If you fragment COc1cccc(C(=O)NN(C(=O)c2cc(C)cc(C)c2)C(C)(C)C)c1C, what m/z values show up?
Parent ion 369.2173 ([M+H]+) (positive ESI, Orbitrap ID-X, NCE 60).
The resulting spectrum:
DOMINANT (30-100%): 91.054 [C7H7+],109.065 [C7H9O+],133.065 [C9H9O+],149.060 [C9H9O2+] | INTERMEDIATE (5-30%): 93.070 [C7H9+],95.049,105.070 [C8H9+],123.080 [C8H11O+]
